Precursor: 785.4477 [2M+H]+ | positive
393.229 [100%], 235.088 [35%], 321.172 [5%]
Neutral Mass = 392.2212
Formula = C23H28N4O2
Smiles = O=C(c1ccc2c(c1)ncn2-c1cccc(C)c1)N1CCN(C(C)(C)CO)CC1
Instrument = Bruker timsTOF Pro 2
Collision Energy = 20/40/60 eV combined
Ccs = 295.4
